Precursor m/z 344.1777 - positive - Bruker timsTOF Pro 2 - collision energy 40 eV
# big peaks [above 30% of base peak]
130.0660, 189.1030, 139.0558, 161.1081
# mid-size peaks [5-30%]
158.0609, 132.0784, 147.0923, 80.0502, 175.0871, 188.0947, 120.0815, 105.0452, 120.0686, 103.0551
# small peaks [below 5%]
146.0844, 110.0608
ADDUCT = [M+H]+
NEUTRAL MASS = 343.1696
PRECURSOR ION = C19H23FN3O2+
FRAGMENTS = 188.0947 C11H12N2O+, 175.0871 C10H11N2O+, 139.0558 C8H8FO+
FORMULA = C19H22FN3O2
RDBE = 10
SMILES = C(NCC1CC(=O)N(C)C1c1ccncc1)c1cccc(OC)c1F
